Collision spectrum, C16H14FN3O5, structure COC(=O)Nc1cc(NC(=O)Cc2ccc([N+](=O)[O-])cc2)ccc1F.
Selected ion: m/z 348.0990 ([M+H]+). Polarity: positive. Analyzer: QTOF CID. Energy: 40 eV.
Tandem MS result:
Mass:
78.0461 91.0546 106.0415 110.0403 111.0483 125.0516 127.0328 136.0398 151.0307 152.0378 153.0465 316.0723
rel_int:
103 85 172 195 120 91 64 287 113 119 1000 91
Collision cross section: 184.8
